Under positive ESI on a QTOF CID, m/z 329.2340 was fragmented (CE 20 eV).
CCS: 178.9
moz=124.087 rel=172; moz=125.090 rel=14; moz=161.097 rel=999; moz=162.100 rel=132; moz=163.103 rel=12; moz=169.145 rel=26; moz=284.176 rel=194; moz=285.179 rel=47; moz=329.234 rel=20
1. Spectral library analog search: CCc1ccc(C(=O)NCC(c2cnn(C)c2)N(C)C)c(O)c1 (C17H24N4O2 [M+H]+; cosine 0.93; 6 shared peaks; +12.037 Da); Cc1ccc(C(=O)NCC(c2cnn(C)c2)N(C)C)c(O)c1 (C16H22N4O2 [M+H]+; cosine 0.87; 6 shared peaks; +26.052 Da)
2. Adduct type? [M+H]+
3. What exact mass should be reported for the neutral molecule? 328.2263
4. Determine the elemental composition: C19H28N4O
5. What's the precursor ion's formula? C19H29N4O+
6. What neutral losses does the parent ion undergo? C2H7N (dimethylamine or ethylamine) to 284.176
7. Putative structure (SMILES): Cc1ccc2c(c1)OCCCC2NCC(c1cnn(C)c1)N(C)C
